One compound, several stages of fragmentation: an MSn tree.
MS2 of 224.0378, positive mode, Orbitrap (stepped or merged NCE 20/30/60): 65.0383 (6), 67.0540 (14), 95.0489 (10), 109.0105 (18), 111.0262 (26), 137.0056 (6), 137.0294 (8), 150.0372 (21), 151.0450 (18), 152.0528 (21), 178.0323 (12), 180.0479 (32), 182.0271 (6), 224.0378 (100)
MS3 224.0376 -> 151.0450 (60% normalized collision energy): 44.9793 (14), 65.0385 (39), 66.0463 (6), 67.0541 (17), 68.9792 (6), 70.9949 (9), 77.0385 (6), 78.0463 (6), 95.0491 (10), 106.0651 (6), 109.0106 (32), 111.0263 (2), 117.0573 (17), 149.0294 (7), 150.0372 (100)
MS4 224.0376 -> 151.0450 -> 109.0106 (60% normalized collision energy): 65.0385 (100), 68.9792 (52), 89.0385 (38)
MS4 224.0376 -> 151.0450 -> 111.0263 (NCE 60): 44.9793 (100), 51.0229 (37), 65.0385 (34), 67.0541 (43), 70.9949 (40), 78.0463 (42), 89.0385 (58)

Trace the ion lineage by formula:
C10H10NO3S+ -(C2HO3)-> C8H9NS+ -(C2H4N)-> C6H5S+
C10H10NO3S+ -(C2HO3)-> C8H9NS+ -(C2H2N)-> C6H7S+
ADDUCT	[M+H]+
FORMULA	C10H9NO3S
SMILES	c1(C)nc(-c2cc(C(=O)O)oc2C)cs1
